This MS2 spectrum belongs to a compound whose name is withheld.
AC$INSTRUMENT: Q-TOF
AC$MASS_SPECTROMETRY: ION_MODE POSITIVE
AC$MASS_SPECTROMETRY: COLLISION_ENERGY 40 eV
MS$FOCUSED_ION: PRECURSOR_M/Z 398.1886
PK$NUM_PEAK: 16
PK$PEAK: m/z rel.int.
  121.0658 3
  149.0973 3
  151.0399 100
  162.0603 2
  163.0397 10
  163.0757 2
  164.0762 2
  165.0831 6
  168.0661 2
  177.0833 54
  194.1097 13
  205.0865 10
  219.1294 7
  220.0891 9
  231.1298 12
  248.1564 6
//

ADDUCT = [M+H]+
NEUTRAL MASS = 397.1802
FRAGMENTS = 220.0891 C11H11FN3O+, 205.0865 C12H13O3+, 194.1097 C10H13FN3+, 177.0833 C10H10FN2+, 165.0831 C9H10FN2+, 163.0397 C9H7O3+, 151.0399 C8H7O3+
FORMULA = C22H24FN3O3
GROUPS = amide; methoxy; benzene ring; imidazole; aryl fluoride
SMILES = c1(C(=O)NCCc2nc3ccc(F)cc3n2C)ccc(OC)cc1OCC1CC1
NAME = 2-(cyclopropylmethoxy)-N-[2-(6-fluoro-1-methyl-1H-1,3-benzodiazol-2-yl)ethyl]-4-methoxybenzamide
